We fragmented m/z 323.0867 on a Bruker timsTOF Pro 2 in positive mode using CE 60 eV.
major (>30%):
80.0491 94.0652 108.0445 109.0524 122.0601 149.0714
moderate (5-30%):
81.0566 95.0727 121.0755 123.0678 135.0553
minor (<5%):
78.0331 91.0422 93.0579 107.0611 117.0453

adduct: [M+H]+
neutral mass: 322.0787
precursor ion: C15H16FN2O3S+
formula: C15H15FN2O3S
smiles: Cc1ccc(F)c(S(=O)(=O)N2CCOc3nc(C)ccc32)c1
